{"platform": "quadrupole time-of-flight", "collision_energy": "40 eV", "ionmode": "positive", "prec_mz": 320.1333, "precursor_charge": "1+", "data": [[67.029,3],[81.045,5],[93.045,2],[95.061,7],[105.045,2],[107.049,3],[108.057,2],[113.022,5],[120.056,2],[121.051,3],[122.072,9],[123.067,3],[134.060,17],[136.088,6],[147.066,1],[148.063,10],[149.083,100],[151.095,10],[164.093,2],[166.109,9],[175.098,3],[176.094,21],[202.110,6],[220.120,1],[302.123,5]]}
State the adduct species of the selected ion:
[M+H]+
What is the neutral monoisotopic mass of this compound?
319.1256
Write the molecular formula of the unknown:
C12H16F3N5O2
Which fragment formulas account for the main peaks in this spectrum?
302.123 C12H15F3N5O+; 176.094 C8H10N5+; 166.109 C7H12N5+; 121.051 C5H5N4+; 113.022 C3H4F3O+
Structure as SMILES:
FC(F)(F)COCCC(=O)Nc1n[nH]c2c1c(CC)nn2C
